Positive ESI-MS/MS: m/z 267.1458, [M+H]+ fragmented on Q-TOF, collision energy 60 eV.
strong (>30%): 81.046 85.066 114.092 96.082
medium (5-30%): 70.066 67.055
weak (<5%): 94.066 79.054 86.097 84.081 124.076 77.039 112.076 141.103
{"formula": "C12H18N4O3", "smiles": "O=C(CN1CCCCC(O)C1=O)NCc1ncc[nH]1"}
